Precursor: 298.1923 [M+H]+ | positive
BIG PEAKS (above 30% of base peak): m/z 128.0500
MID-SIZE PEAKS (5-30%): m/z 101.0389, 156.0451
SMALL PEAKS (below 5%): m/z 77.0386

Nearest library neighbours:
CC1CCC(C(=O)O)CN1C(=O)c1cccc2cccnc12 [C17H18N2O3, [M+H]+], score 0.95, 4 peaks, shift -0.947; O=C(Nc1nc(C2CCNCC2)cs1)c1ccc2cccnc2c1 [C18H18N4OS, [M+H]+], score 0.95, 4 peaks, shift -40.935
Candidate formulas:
C10H25ClFN7 (+2.1 ppm), C18H23N3O (+3.1 ppm), C10H27N5O3S (+5.3 ppm); 14 CHNOPSFCl formulas within 10 ppm
Write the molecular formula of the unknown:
C18H23N3O
What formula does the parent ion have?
C18H24N3O+
Main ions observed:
156.0451 C10H6NO+; 128.0500 C9H6N+; 77.0386 C6H5+
Is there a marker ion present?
77.0386 = phenyl
Canonical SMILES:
CC(C)NC1CCCN(C(=O)c2ccc3cccnc3c2)C1
Substance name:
N-(propan-2-yl)-1-(quinoline-7-carbonyl)piperidin-3-amine
MS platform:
Bruker timsTOF Pro 2
Which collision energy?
60 eV
Collision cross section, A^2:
173.8
